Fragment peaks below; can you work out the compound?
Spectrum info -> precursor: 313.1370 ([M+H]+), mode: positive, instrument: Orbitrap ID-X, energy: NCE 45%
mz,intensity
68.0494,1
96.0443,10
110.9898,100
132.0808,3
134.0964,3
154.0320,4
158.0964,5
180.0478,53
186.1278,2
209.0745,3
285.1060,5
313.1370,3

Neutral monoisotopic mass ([M+H]+): 313.1370 - 1.0073 = 312.1297 Da
With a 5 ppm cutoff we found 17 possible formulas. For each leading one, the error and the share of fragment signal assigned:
C18H20N2OS +0.3 ppm, 100%
C10H22ClFN6S -0.6 ppm, 36%
C10H16N8O4 +0.9 ppm, 41%
C8H18F2N8OS +1.6 ppm, 98%
C15H21FN2O2S -3.4 ppm, 100%
Candidate C18H20N2OS preferred (+0.3 ppm, RDBE 10); candidates such as C15H21FN2O2S achieve the same coverage only with more heteroatom kinds.
Working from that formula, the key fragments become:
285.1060 C16H17N2OS+, loss of ethylene (C2H4)
180.0478 C9H10NOS+, loss of C9H11N
158.0964 C11H12N+, loss of C7H9NOS
154.0320 C7H8NOS+, loss of C11H13N
134.0964 C9H12N+, loss of C9H9NOS
110.9898 C5H3OS+, loss of C13H18N2
96.0443 C5H6NO+, loss of C13H15NS
Annotated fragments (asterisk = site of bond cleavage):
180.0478 *C1CCN(C(=O)c2ccsc2)C1
134.0964 *N1CCc2ccccc2C1
110.9898 *C(=O)c1ccsc1
96.0443 *C(=O)N1CCC(*)C1
The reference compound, O=C(c1ccsc1)N1CCC(N2CCc3ccccc3C2)C1, has the formula C18H20N2OS.
